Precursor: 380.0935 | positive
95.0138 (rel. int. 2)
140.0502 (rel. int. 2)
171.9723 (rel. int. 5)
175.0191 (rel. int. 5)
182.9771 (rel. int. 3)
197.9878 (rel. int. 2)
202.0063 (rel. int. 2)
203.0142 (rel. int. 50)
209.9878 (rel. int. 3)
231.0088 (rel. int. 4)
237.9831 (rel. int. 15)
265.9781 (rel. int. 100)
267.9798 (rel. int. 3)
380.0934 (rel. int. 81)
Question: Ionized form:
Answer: [M+H]+
Question: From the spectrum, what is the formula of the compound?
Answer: C18H19Cl2N3O2
Question: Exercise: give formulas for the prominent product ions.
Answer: 265.9781 C12H6Cl2NO2+, 237.9831 C11H6Cl2NO+, 209.9878 C10H6Cl2N+
Question: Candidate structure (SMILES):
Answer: CNCC1CCN(C(=O)c2ccc(Oc3cccc(Cl)c3Cl)nc2)C1
Question: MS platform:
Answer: Bruker timsTOF Pro 2
Question: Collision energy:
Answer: 20/40/60 eV combined
Question: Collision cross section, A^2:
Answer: 196.1
